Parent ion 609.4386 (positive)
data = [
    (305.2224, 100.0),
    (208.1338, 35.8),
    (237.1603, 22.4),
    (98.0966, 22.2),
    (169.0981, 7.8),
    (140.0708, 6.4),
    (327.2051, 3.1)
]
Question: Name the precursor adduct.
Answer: [2M+H]+
Question: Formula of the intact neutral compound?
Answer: C18H28N2O2
Question: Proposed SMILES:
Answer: C1CCCC1N1CC(C(=O)N(CC=C)C2CCCC2)CC1=O
Question: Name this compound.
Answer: N,1-dicyclopentyl-5-oxo-N-(prop-2-en-1-yl)pyrrolidine-3-carboxamide
Question: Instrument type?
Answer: Bruker timsTOF Pro 2
Question: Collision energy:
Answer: 40 eV
Question: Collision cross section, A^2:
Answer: 256.3
